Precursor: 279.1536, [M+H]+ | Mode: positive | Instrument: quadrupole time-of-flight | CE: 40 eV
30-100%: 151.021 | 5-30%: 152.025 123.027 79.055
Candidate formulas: C15H22N2OS (+3.7 ppm), C7H18F4N6O (-5.4 ppm), C8H19FN8S (+9.3 ppm); 18 CHNOPSFCl formulas within 10 ppm. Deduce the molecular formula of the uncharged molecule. C15H22N2OS. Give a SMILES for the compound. CCCN(C(=O)c1ccc(SC)cc1)C1CCNC1.
